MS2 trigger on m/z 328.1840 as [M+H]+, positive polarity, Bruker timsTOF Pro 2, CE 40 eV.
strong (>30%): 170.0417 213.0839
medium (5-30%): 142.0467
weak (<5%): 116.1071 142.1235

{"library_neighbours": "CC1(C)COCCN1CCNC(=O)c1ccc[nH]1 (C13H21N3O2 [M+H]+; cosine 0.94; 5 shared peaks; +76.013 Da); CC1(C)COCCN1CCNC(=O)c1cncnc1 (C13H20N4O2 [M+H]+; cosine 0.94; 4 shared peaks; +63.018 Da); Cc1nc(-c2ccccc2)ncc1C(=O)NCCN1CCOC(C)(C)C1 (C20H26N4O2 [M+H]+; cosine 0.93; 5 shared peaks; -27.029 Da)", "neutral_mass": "327.1758", "formula": "C16H23F2N3O2", "smiles": "CCC1CN(CCNC(=O)c2ccc(C(C)(F)F)nc2)CCO1", "name": "6-(1,1-difluoroethyl)-N-[2-(2-ethylmorpholin-4-yl)ethyl]pyridine-3-carboxamide"}
